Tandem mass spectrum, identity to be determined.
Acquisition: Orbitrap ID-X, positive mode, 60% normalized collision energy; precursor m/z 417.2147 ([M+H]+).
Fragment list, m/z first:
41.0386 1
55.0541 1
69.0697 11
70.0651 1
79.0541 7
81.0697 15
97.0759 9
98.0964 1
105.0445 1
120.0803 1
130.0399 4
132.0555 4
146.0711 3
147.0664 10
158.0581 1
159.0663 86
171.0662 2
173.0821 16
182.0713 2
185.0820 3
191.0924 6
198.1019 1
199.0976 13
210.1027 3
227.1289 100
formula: C22H24N8O
smiles: Cc1cc(C)n(-c2cc(OCC3CCN(c4ncnc5cnccc45)CC3)ncn2)n1
